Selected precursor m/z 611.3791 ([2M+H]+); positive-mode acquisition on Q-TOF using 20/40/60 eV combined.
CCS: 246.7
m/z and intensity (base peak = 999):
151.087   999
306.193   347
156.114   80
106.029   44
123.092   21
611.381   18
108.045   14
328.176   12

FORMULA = C15H23N5O2
SMILES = c1(NCc2ccc(C(=O)N(C)C)[nH]2)nnc(CC(C)(C)C)o1
